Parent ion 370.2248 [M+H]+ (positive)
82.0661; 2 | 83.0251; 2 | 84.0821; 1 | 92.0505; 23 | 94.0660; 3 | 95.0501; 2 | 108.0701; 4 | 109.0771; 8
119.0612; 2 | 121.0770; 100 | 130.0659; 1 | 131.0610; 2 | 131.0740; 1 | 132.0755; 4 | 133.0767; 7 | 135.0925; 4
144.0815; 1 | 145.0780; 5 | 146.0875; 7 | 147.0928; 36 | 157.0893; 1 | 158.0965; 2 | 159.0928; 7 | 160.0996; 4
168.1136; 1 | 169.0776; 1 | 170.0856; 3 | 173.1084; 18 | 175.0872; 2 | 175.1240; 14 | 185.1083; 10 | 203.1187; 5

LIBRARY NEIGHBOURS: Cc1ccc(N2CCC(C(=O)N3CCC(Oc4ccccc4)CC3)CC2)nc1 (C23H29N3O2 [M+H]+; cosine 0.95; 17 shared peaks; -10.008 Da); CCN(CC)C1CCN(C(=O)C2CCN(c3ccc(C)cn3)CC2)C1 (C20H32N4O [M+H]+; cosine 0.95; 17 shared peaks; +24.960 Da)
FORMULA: C20H27N5O2
FRAGMENTS: 147.0928 C9H11N2+, 121.0770 C7H9N2+, 92.0505 C6H6N+
SMILES: Cc1ccc(N2CCC(C(=O)N3CCC(c4nc(C)no4)CC3)CC2)nc1
NAME: 5-methyl-2-{4-[4-(3-methyl-1,2,4-oxadiazol-5-yl)piperidine-1-carbonyl]piperidin-1-yl}pyridine
INSTRUMENT: Bruker timsTOF Pro 2
COLLISION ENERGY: 60 eV
CCS: 188.3
